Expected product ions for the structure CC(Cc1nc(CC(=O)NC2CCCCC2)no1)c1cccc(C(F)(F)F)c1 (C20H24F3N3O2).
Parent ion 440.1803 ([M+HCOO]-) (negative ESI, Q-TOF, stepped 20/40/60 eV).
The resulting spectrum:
95.0254 2 C4H3N2O-
97.0276 2
173.0586 30 C9H8F3-
180.1140 3 C9H14N3O-
269.0925 8
394.1749 100 C20H23F3N3O2-
395.1840 6
Ion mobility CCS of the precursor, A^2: 205.2
